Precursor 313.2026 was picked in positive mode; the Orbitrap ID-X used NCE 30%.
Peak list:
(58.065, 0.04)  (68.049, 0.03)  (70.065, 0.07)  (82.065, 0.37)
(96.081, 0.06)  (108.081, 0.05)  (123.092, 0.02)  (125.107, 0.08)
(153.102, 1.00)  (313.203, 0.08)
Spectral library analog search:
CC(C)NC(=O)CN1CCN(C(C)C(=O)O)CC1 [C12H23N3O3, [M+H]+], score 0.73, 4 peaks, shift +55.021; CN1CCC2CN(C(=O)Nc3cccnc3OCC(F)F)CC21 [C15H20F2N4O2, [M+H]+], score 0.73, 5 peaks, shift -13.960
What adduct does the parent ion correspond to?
[M+H]+
Suggest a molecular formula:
C18H24N4O
Structure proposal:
CC(C)c1nc2ccccc2n1C1CN(C2CCCNC2=O)C1
